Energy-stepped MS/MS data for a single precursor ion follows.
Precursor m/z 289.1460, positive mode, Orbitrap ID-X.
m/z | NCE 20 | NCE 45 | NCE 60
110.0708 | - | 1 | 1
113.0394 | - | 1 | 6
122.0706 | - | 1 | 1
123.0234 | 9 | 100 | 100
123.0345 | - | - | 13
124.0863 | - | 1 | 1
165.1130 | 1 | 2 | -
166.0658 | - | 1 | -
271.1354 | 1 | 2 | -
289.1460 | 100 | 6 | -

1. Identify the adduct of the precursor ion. [M+H]+
2. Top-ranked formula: C15H17FN4O
3. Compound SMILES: Cn1ccnc1N1CCN(C(=O)c2ccc(F)cc2)CC1
